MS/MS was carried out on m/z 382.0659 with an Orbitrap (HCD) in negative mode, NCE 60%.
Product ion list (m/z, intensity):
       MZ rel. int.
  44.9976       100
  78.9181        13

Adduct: [M+HCOO]-
Formula: C16H20BrNO2
Rdbe: 7
Groups: amide; benzene ring; aryl bromide
Smiles: O=C(Cc1ccc(Br)cc1)NC1CCC12CCOCC2
